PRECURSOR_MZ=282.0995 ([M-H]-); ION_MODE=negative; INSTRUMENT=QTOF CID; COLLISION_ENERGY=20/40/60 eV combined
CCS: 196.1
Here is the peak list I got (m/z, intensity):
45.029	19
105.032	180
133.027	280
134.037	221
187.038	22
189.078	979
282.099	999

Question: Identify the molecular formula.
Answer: C14H13N5O2
Question: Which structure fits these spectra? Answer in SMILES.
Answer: Cn1cc(C2CC2c2nc(-c3cncc(O)c3)no2)cn1
